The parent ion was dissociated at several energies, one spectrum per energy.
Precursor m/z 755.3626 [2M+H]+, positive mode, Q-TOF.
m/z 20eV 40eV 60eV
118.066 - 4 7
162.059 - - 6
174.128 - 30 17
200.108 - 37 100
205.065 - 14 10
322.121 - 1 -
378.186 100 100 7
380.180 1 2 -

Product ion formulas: 200.108 C13H14NO+; 174.128 C12H16N+
Formula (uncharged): C19H27N3O3S
Report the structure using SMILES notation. CC(C)(C)c1ccc2cc(C(=O)NC3CCCN(S(C)(=O)=O)C3)[nH]c2c1
